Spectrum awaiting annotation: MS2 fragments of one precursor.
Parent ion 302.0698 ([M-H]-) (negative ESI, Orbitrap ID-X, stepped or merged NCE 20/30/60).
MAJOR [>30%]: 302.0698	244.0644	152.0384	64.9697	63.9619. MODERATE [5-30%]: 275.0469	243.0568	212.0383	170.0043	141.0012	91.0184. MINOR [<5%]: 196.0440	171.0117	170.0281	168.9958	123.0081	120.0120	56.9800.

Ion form [M-H]-; neutral M computed as 302.0698 + 1.0073 = 303.0771.
21 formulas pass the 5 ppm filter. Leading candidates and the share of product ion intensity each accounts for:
C7H18ClN5O4S +0.9 ppm, 90%
C10H19F2NO3S2 -1.2 ppm, 90%
C12H17NO6S -1.9 ppm, 100%
The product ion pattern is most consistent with C12H17NO6S (mass error -1.9 ppm, RDBE 5).
Working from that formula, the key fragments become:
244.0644 C10H14NO4S-, loss of C2H2O2
243.0568 C10H13NO4S-, loss of C2H3O2
152.0384 C4H10NO3S-, loss of C8H6O3
64.9697 HO2S-, loss of C12H15NO4
63.9619 O2S-, loss of C12H16NO4
Which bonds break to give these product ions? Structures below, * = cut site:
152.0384 *S(=O)(=O)N(C)CCOC
Note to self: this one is COCCN(C)S(=O)(=O)c1ccc(C(=O)O)cc1OC, C12H17NO6S.
